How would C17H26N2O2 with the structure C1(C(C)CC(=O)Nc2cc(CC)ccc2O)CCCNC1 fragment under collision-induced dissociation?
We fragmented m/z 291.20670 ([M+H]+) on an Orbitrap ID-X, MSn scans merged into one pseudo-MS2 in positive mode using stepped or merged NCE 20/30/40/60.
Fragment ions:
53.03853 / 35 [C4H5+]; 67.04155 / 45 [C4H5N+]; 67.05423 / 26 [C5H7+]; 68.04939 / 26 [C4H6N+]; 80.04937 / 45 [C5H6N+]; 82.06504 / 87 [C5H8N+]; 110.09642 / 999 [C7H12N+]; 136.07628 / 32 [C8H10NO+]; 138.09139 / 27 [C8H12NO+]; 154.12255 / 780 [C9H16NO+]; 273.19619 / 104 [C17H25N2O+]; 291.20685 / 324 [C17H27N2O2+]
